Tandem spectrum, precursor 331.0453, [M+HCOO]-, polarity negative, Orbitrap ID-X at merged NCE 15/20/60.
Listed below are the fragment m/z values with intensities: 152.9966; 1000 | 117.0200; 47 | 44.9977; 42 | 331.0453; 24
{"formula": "C10H11ClN4O4", "name": "6-Chloropurine riboside", "smiles": "OCC1OC(n2cnc3c(Cl)ncnc32)C(O)C1O"}
